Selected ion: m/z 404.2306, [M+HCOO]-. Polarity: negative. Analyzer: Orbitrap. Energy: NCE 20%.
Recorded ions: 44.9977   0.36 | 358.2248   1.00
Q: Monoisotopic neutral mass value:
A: 359.2321
Q: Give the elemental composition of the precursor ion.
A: C20H30N5O4-
Q: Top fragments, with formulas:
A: 358.2248 C19H28N5O2-
Q: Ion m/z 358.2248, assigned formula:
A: C19H28N5O2-
Q: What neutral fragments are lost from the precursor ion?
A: CH2O2 (formic acid from the adduct) to 358.2248
Q: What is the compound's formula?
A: C19H29N5O2
Q: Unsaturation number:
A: 8
Q: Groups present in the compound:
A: amide; urea; piperidine; pyrrolidine; pyrazole
Q: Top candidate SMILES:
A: [nH]1nc(CC(=O)NC2CCCN(C(=O)N3CCCC3)C2)c2c1CCCC2
